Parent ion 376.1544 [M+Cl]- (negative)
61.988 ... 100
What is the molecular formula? C18H23N5O2. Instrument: Orbitrap ID-X. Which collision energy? 60% (normalized).
